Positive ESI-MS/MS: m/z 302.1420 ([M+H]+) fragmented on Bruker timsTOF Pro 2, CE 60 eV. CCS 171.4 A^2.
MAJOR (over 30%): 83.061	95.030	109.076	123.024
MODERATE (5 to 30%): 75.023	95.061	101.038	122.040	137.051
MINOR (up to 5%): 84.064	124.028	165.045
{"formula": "C15H16FN5O", "smiles": "Cc1cnn(CCNCc2nnc(-c3ccc(F)cc3)o2)c1"}
